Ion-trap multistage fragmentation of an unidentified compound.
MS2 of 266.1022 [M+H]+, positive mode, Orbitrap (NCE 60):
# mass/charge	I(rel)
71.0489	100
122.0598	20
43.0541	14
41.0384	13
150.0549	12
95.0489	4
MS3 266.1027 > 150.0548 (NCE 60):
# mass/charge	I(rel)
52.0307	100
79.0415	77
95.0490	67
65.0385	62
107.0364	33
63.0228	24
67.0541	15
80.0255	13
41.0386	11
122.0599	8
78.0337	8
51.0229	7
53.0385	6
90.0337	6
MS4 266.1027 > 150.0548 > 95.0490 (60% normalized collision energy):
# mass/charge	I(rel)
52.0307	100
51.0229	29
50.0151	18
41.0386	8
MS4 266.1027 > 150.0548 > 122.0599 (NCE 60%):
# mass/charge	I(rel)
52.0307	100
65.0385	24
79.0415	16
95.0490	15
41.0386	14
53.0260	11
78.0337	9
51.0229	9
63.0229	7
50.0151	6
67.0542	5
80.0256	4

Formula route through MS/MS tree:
C13H16NO5+ -(C5H8O3)-> C8H8NO2+ -(C2HNO)-> C6H7O+
C13H16NO5+ -(C5H8O3)-> C8H8NO2+ -(CO)-> C7H8NO+
Question: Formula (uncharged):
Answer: C13H15NO5
Question: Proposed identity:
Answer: 5-methoxy-2-[(2S)-oxolane-2-amido]benzoic acid
Question: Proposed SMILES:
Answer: COc1ccc(NC(=O)C2CCCO2)c(C(=O)O)c1
